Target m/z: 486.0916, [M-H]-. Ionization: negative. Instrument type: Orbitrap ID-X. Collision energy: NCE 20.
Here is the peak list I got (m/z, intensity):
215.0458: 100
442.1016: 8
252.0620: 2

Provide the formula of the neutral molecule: C23H16F3N3O6. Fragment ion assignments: 442.1016 C22H15F3N3O4-. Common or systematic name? Fulacimstat. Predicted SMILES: Cn1c(=O)oc2cc(-n3cc(C(=O)O)c(=O)n(C4CCc5c4cccc5C(F)(F)F)c3=O)ccc21.
